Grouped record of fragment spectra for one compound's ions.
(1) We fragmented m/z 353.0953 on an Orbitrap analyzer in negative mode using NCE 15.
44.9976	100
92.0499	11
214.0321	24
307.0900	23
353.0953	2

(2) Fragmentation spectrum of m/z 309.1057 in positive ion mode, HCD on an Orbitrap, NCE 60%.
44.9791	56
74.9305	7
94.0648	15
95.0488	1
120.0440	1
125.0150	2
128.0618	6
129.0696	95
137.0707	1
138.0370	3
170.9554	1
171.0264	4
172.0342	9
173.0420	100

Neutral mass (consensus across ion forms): 308.0971 from 353.0953 as [M+HCOO]-, 308.0984 from 309.1057 as [M+H]+
{"formula": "C18H16N2OS", "fragments": "from the [M+H]+ precursor, 173.0420 C11H9S+, 172.0342 C11H8S+, 171.0264 C11H7S+, 94.0648 C6H8N+", "smiles": "C(=O)(NCc1ccccc1-c1ccsc1)Nc1ccccc1", "name": "1-phenyl-3-(2-(thiophen-3-yl)benzyl)urea"}
